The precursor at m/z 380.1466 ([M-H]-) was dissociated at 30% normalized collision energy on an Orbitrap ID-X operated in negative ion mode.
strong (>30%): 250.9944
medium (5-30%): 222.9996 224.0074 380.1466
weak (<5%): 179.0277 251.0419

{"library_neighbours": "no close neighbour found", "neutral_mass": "381.1545", "formula": "C18H27N3O2S2", "fragments": "250.9944 C10H7N2O2S2-; 224.0074 C9H8N2OS2-; 222.9996 C9H7N2OS2-", "smiles": "c12c(C)c(C)sc1nc(SCC(=O)N(CCCC)CCCC)[nH]c2=O"}
